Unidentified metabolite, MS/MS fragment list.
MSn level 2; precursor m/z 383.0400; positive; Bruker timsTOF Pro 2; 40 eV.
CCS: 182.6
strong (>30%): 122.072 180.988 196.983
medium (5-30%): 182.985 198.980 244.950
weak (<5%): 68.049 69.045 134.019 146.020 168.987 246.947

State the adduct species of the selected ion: [M+H]+
What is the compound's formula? C15H15ClN4O2S2
Annotation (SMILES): Cc1sc2ccc(Cl)cc2c1S(=O)(=O)NC1CCCn2ncnc21
Which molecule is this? 5-chloro-2-methyl-N-{5H,6H,7H,8H-[1,2,4]triazolo[1,5-a]pyridin-8-yl}-1-benzothiophene-3-sulfonamide
